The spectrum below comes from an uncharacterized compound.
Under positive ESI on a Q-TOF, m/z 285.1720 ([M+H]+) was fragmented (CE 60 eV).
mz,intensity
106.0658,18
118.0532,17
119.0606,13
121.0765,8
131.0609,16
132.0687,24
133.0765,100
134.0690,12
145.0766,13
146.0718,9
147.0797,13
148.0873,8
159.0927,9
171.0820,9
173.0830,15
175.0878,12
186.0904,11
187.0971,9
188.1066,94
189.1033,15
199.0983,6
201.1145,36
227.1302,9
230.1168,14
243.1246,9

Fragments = 201.1145 C11H13N4+; 118.0532 C7H6N2+; 106.0658 C7H8N+
Formula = C16H20N4O
Rdbe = 9
Groups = amide, benzene ring
Smiles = CC(=O)Nc1cc(-c2nnc3n2CCCCC3)ccc1C
